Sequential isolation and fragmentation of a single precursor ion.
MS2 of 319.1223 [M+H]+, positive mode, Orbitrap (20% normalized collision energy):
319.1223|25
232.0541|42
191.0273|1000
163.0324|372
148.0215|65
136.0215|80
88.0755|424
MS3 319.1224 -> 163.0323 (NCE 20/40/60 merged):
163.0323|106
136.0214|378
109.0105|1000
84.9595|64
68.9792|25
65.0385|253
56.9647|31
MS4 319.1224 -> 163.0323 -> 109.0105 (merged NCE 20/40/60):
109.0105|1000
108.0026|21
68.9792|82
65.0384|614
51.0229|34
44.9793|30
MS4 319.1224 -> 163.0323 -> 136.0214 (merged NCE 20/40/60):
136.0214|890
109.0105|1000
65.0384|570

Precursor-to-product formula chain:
C15H19N4O2S+ -(C7H12N2O2)-> C8H7N2S+ -(C2H2N2)-> C6H5S+
C15H19N4O2S+ -(C7H12N2O2)-> C8H7N2S+ -(CHN)-> C7H6NS+
{"formula": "C15H18N4O2S", "smiles": "Cc1nc(C#N)c(NCC(c2cccs2)N2CCOCC2)o1"}
